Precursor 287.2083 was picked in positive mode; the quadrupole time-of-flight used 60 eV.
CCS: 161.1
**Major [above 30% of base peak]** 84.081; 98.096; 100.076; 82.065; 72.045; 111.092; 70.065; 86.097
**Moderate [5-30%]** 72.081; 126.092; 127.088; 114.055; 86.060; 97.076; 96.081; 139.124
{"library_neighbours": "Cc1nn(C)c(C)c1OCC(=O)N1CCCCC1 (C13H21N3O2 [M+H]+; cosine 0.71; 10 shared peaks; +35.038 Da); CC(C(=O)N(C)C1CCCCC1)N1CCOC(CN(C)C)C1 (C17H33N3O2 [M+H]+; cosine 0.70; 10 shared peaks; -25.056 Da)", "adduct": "[M+H]+", "formula": "C13H26N4O3", "smiles": "CCC(C(N)=O)N1CCN(C(CC)C(N)=O)CC(O)C1"}
